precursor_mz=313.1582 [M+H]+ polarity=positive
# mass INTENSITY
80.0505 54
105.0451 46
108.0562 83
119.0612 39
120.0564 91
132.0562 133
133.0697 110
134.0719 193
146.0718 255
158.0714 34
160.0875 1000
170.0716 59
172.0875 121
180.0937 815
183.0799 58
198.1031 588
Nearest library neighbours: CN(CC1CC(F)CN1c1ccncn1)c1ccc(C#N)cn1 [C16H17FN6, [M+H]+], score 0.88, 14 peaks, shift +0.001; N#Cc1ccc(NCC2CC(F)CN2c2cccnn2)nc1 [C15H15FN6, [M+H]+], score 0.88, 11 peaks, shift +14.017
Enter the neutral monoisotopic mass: 312.1499
Formulas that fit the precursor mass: C15H22ClFN4 (-2.5 ppm), C16H17FN6 (+3.4 ppm), C15H21FN2O4 (+7.7 ppm), C11H26ClN4O2P (+8.8 ppm); 35 CHNOPSFCl formulas within 10 ppm
Suggest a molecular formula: C16H17FN6
Which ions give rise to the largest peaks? 198.1031 C12H12N3+, 180.0937 C9H11FN3+, 160.0875 C9H10N3+, 146.0718 C8H8N3+, 134.0719 C7H8N3+
Inferred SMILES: CN(CC1CC(F)CN1c1cccnn1)c1ccc(C#N)cn1
Which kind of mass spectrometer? Bruker timsTOF Pro 2
Energy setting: 40 eV
CCS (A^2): 171.3
